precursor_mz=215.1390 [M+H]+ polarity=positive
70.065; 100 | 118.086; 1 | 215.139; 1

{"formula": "C10H18N2O3", "diagnostic_ions": "70.065 = pyrrolinium (proline/pyrrolidine immonium)", "groups": "ester; amide; methoxy; secondary amine; pyrrolidine", "name": "methyl 2-[(pyrrolidin-2-yl)formamido]butanoate", "smiles": "CCC(NC(=O)C1CCCN1)C(=O)OC", "instrument": "Orbitrap ID-X", "collision_energy": "NCE 30"}
